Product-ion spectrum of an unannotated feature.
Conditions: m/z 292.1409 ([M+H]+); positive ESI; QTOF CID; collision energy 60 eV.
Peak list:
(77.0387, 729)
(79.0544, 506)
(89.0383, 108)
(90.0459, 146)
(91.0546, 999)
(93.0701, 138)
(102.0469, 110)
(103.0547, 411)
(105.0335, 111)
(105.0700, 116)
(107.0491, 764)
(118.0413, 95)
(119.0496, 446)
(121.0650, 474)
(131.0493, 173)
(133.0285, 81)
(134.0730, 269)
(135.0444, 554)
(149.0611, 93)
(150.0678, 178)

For [M+H]+ the neutral molecule weighs 292.1409 - 1.0073 = 291.1336.
We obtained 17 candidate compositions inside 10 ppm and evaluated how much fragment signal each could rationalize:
C13H17N5O3 +1.7 ppm, 100%
C11H19F2N5S +2.4 ppm, 82%
C8H18ClN9O +4.6 ppm, 80%
C11H14FN9 -6.9 ppm, 86%
C13H17F4N3 -7.7 ppm, 85%
m/z 135.0444 cannot arise from C11H14FN9, but from C13H17N5O3 it is readily C8H7O2+.
Top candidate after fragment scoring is C13H17N5O3 at +1.7 ppm with RDBE 8.
Annotated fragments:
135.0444 C8H7O2+, loss of C5H11N5O
131.0493 C9H7O+, loss of C4H11N5O2
121.0650 C8H9O+, loss of C5H9N5O2; methoxybenzyl
119.0496 C8H7O+, loss of C5H11N5O2
107.0491 C7H7O+, loss of C6H11N5O2; hydroxybenzyl
103.0547 C8H7+, loss of C5H11N5O3
91.0546 C7H7+, loss of C6H11N5O3; benzyl/tropylium
79.0544 C6H7+, loss of C7H11N5O3
77.0387 C6H5+, loss of C7H13N5O3; phenyl
Product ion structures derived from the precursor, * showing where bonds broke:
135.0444 *c1ccc(OC)c(OC)c1
In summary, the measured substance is C(CNC(=O)Cn1cnnn1)c1ccc(OC)c(OC)c1, of composition C13H17N5O3.
